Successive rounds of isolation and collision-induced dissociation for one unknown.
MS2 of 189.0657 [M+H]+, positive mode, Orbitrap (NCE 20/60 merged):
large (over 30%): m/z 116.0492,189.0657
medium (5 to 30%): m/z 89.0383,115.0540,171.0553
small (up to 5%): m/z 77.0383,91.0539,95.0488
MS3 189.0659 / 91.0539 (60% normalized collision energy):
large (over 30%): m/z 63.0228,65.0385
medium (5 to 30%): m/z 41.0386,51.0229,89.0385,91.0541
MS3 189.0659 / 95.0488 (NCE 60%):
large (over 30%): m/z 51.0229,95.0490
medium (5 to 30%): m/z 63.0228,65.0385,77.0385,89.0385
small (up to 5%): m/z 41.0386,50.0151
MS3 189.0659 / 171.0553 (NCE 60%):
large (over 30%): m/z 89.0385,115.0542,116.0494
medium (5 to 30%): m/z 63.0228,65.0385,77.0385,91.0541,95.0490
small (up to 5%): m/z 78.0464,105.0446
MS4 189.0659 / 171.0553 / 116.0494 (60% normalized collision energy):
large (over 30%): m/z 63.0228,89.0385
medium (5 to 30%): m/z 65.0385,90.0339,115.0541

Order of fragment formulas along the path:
C10H9N2O2+, minus H2O gives C10H7N2O+, minus C2HNO gives C8H6N+
formula: C10H8N2O2
smiles: O=C(O)c1cc(-c2ccccc2)n[nH]1
